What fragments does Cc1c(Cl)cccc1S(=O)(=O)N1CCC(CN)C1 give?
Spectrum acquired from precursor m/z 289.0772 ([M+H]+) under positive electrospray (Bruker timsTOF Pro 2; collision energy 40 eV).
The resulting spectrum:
+++ (30-100%): 125.016 [C7H6Cl+] | ++ (5-30%): 82.065 [C5H8N+]; 89.039 [C7H5+]; 188.978 [C7H6ClO2S+] | + (0-5%): 83.073 [C5H9N+]; 99.000; 153.022
Ion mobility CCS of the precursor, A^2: 165.2
